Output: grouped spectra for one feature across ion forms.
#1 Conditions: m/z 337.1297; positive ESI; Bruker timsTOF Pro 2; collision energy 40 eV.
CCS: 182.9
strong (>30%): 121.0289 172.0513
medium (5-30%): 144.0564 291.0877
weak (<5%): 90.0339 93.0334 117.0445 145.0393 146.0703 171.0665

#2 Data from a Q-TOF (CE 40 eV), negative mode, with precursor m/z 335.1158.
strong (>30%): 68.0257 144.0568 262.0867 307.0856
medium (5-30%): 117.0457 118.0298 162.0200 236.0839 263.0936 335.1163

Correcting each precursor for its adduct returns 336.1224 from 337.1297 as [M+H]+, 336.1231 from 335.1158 as [M-H]-.
Formula: C18H16N4O3
Fragments: from the [M+H]+ precursor, 291.0877 C16H11N4O2+, 172.0513 C9H6N3O+, 144.0564 C8H6N3+, 121.0289 C7H5O2+, 93.0334 C6H5O+
Smiles: CCOC(=O)c1ccc(NC(=O)c2cccc(-n3cncn3)c2)cc1
